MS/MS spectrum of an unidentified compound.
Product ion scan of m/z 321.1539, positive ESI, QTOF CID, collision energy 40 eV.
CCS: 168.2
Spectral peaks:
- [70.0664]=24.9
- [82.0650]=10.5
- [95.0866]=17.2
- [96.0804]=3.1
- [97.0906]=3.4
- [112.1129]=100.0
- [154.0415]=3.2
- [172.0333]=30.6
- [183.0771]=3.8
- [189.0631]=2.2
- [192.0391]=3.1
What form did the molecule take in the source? [M+H]+. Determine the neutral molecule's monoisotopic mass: 320.1460. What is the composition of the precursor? C13H20F3N4O2+. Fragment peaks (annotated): 112.1129 C7H14N+; 97.0906 C6H11N+; 95.0866 C7H11+; 82.0650 C5H8N+; 70.0664 C4H8N+. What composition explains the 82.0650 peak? C5H8N+. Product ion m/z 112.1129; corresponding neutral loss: C6H6F3N3O2. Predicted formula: C13H19F3N4O2. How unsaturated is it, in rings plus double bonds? 5. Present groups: alcohol, urea, pyrazole, trifluoromethyl. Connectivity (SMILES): Cn1cc(NC(=O)N(CC(C)(C)O)C2CC2)c(C(F)(F)F)n1.
